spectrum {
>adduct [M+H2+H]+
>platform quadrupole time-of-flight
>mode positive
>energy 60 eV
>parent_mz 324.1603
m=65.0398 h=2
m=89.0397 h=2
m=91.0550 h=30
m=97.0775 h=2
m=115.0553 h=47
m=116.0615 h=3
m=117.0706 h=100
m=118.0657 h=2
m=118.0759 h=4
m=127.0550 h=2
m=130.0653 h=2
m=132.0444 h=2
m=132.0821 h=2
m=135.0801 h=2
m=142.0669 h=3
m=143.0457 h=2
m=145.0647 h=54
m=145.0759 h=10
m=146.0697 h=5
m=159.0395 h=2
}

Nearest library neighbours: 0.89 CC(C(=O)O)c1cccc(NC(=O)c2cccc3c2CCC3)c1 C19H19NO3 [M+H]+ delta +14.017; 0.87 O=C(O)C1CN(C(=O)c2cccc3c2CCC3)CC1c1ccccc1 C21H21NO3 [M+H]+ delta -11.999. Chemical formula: C20H19NO3. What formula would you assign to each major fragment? 145.0647 C10H9O+; 117.0706 C9H9+; 115.0553 C9H7+; 91.0550 C7H7+. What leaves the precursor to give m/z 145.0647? C10H13NO2. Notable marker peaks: 91.0550 = benzyl/tropylium. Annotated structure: O=C(Nc1ccc(C2CC2C(=O)O)cc1)c1ccc2c(c1)CCC2.
